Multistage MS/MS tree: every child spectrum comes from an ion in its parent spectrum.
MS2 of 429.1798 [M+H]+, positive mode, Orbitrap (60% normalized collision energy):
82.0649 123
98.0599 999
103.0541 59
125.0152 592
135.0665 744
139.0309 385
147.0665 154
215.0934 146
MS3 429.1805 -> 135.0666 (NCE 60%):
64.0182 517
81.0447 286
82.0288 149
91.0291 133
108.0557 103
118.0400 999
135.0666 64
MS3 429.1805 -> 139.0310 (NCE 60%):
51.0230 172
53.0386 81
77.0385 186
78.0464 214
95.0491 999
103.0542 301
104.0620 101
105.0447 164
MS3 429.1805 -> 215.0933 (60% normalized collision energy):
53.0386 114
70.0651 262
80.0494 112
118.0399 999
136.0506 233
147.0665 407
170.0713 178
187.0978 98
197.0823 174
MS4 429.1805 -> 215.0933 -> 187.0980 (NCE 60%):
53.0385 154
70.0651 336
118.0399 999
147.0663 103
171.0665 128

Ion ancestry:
C21H26ClN6O2+ -(C15H19ClN2O2)-> C6H7N4+
C21H26ClN6O2+ -(C13H18N6O2)-> C8H8Cl+
C21H26ClN6O2+ -(C10H15ClN2O)-> C11H11N4O+ -(CO)-> C10H11N4+
Assigned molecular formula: C21H25ClN6O2. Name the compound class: Organic acids and derivatives > Carboxylic acids and derivatives > Amino acids, peptides, and analogues. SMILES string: NC1(C(=O)NC(CCO)c2ccc(Cl)cc2)CCN(c2ncnc3[nH]ccc23)CC1. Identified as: capivasertib.
